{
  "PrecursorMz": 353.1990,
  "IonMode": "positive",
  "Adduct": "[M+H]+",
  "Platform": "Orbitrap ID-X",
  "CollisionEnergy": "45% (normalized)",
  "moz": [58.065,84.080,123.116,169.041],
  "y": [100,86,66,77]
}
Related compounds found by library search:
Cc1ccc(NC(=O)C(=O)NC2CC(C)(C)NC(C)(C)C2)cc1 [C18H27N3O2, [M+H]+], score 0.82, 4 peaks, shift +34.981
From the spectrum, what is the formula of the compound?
C19H29ClN2O2
Which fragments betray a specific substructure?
84.080 = tetrahydropyridinium (piperidine type)
Which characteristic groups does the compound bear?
amide, secondary amine, benzene ring, piperidine, aryl chloride
Identify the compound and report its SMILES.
c1cc(Cl)ccc1OC(C)(C)C(=O)NC1CC(C)(C)NC(C)(C)C1
